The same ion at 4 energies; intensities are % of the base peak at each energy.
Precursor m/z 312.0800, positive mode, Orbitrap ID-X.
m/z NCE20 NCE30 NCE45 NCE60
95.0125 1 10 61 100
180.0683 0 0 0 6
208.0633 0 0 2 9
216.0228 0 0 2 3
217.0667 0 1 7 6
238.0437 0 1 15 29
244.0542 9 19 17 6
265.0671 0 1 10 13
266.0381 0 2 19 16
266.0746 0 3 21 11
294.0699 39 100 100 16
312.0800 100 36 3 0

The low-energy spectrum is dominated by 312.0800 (C16H14N3O2S+), the high-energy spectrum by 95.0125 (C5H3O2+).
Q: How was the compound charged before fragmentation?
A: [M+H]+
Q: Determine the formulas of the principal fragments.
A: 294.0699 C16H12N3OS+; 266.0746 C15H12N3S+; 266.0381 C14H8N3OS+; 265.0671 C15H11N3S+; 244.0542 C12H10N3OS+; 238.0437 C13H8N3S+; 95.0125 C5H3O2+
Q: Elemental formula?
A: C16H13N3O2S
Q: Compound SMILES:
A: O=C(Nc1ccccc1-c1cn2c(n1)SCC2)c1ccco1
